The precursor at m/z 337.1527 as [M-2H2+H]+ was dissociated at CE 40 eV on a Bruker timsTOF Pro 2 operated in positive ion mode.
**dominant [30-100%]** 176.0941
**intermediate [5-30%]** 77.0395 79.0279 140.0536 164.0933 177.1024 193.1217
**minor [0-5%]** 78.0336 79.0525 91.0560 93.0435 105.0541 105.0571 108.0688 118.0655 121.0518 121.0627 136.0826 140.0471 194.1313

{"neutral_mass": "340.1760", "candidate_formulas": "C16H20N8O (+2.1 ppm), C12H25FN4O6 (+2.7 ppm), C14H30FN2O2PS (+5.2 ppm), C11H26FN6O3P (-6.1 ppm), C12H26ClFN6O2 (-6.6 ppm); 40 CHNOPSFCl formulas within 10 ppm", "formula": "C16H20N8O", "precursor_ion": "C16H17N8O+", "smiles": "C#CCCC1(CCC(=O)NCc2nnc3ccc(N(C)C)nn23)N=N1"}
